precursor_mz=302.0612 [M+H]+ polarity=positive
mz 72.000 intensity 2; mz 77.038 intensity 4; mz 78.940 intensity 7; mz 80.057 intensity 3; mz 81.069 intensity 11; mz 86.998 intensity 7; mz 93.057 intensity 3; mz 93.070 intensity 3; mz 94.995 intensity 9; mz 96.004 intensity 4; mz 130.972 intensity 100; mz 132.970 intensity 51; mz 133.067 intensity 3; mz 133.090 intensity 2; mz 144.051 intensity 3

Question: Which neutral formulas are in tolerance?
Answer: C13H16ClNO3S (-0.1 ppm), C11H10ClF2N5O (-0.9 ppm), C8H11ClF3N5O2 (-4.7 ppm), C12H13F2N3S2 (+6.7 ppm), C11H7N7O4 (-6.7 ppm); 53 CHNOPSFCl formulas within 10 ppm
Question: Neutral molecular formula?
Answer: C13H16ClNO3S
Question: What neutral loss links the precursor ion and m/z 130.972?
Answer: C8H13NO3
Question: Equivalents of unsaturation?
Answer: 6
Question: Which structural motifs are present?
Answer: carboxylic acid; amide; thiophene; aryl chloride
Question: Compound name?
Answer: (1r,4r)-4-{[(5-chlorothiophen-2-yl)methyl]carbamoyl}cyclohexane-1-carboxylic acid
Question: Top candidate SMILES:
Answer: O=C(O)C1CCC(C(=O)NCc2ccc(Cl)s2)CC1
Question: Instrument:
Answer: Bruker timsTOF Pro 2
Question: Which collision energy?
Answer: 60 eV
Question: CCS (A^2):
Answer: 173.4
